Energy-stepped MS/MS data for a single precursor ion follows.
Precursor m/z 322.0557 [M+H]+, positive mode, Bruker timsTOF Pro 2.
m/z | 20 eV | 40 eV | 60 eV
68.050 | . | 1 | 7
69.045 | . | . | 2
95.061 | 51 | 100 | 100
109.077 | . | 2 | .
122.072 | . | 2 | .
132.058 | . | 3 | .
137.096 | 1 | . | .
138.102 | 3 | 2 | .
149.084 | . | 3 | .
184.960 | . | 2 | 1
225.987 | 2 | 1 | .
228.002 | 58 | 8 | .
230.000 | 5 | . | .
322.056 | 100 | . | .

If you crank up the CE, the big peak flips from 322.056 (C14H17BrN3O+) to 95.061 (C5H7N2+).
Annotate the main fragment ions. 228.002 C9H11BrNO+, 95.061 C5H7N2+
Best-fit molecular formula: C14H16BrN3O
In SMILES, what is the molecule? c1cc(Br)cc2c1OCCN(Cc1n[nH]cc1C)C2
